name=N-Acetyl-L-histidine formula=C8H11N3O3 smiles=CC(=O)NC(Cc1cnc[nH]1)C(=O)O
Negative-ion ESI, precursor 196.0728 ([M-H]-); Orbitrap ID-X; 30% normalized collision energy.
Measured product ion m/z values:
mz,intensity
110.0720,999
154.0618,337
81.0454,53
59.0134,50
93.0454,43
134.0721,42
137.0353,39
58.0294,35
196.0721,33
98.0244,30
